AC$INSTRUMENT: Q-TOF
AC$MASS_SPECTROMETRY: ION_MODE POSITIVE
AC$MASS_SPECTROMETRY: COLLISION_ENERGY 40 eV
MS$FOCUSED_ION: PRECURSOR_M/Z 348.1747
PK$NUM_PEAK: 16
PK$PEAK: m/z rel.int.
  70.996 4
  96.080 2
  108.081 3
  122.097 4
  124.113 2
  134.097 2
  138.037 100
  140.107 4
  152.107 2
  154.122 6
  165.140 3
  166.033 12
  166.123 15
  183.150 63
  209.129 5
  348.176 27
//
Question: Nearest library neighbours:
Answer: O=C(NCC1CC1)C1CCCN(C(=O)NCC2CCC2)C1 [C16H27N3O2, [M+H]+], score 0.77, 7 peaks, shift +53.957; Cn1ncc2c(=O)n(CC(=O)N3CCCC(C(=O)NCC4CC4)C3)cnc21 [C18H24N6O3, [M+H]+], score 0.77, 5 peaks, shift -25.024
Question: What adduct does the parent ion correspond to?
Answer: [M+H]+
Question: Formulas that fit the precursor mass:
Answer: C11H25N9S2 (0.0 ppm), C18H25N3O2S (+1.9 ppm), C9H26ClN7O5 (-2.8 ppm); 51 CHNOPSFCl formulas within 10 ppm
Question: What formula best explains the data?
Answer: C18H25N3O2S
Question: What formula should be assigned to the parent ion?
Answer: C18H26N3O2S+
Question: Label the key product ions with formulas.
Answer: 209.129 C11H17N2O2+; 183.150 C10H19N2O+; 166.123 C10H16NO+; 166.033 C8H8NOS+; 154.122 C9H16NO+; 140.107 C8H14NO+; 138.037 C7H8NS+; 122.097 C8H12N+
Question: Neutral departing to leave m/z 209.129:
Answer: C7H9NS
Question: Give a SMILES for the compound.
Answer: O=C(Cc1csc(C2CC2)n1)N1CC2(CCNCC2)C2COCC21
